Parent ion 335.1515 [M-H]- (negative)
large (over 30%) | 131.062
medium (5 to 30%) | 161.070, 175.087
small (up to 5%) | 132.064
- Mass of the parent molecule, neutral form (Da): 336.1586
- Candidate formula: C19H20N4O2
- Top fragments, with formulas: 175.087 C10H11N2O-; 161.070 C9H9N2O-; 131.062 C8H7N2-
- Propose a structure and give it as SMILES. CC(=O)Nc1ccc(C)cc1NCc1nc(-c2cccc(C)c2)no1
- MS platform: Bruker timsTOF Pro 2
- CE: 40 eV
- CCS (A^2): 191.0
